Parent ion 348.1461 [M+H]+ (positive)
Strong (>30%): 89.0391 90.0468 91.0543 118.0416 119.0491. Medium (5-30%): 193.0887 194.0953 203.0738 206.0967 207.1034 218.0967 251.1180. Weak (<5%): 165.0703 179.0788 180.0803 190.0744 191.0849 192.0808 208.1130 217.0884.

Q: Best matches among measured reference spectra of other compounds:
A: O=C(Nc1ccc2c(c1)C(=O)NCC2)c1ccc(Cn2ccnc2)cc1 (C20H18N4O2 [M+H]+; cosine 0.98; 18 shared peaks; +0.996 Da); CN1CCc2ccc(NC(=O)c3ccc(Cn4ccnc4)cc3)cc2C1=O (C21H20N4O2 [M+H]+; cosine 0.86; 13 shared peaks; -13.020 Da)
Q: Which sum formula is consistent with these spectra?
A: C19H17N5O2
Q: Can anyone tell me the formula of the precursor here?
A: C19H18N5O2+
Q: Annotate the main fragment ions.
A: 251.1180 C16H15N2O+, 206.0967 C15H12N+, 194.0953 C14H12N+, 193.0887 C14H11N+, 119.0491 C8H7O+, 91.0543 C7H7+, 90.0468 C7H6+, 89.0391 C7H5+
Q: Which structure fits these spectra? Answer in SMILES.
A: O=C(Nc1ccc2c(c1)C(=O)NCC2)c1ccc(Cn2cncn2)cc1
Q: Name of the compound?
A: N-(1-oxo-1,2,3,4-tetrahydroisoquinolin-7-yl)-4-[(1H-1,2,4-triazol-1-yl)methyl]benzamide
Q: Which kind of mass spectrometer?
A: Bruker timsTOF Pro 2
Q: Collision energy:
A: 60 eV
Q: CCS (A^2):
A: 178.6
